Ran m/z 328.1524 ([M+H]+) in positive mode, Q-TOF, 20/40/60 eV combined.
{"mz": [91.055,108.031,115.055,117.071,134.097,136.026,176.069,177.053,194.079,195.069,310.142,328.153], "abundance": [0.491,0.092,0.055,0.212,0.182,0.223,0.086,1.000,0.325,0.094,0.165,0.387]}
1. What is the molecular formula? C15H17N7O2
2. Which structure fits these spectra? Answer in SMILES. Cc1nc(C(=O)NC(CO)Cc2ccccc2)nn1-c1nnc[nH]1
3. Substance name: N-(1-hydroxy-3-phenylpropan-2-yl)-5-methyl-1-(4H-1,2,4-triazol-3-yl)-1H-1,2,4-triazole-3-carboxamide
